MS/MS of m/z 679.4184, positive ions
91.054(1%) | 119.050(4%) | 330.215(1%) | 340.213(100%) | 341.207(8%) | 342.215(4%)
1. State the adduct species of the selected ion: [2M+H]+
2. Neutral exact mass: 339.2059
3. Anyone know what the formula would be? C19H25N5O
4. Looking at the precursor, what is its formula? C38H51N10O2+
5. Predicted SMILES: Cc1cccc(C(=O)N2CCCN(c3ccnc(N(C)C)n3)CC2)c1
6. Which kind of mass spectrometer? Bruker timsTOF Pro 2
7. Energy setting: stepped 20/40/60 eV
8. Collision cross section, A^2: 253.2
